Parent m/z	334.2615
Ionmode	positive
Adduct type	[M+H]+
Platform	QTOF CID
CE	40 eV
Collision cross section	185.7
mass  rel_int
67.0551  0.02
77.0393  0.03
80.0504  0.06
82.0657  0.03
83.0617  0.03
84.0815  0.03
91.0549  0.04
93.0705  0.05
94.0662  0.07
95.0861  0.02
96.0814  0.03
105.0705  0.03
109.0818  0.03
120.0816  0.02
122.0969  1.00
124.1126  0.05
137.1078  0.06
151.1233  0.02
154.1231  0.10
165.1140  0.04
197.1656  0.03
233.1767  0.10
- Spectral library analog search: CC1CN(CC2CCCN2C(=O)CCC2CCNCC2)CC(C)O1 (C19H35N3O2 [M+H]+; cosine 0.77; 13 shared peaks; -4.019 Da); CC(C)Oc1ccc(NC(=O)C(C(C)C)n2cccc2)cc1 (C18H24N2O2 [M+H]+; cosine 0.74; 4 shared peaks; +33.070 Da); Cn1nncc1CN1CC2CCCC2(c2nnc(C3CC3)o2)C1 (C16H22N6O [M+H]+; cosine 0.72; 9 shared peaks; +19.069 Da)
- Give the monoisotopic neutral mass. 333.2529
- Give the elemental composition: C18H31N5O
- Major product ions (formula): 233.1767 C13H21N4+; 154.1231 C9H16NO+; 122.0969 C8H12N+
- Functional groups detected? secondary amine; tertiary amine; piperidine
- SMILES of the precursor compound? c1c(CN2CCC(NC3CCOCC3)CC2)nnn1C1CCCC1
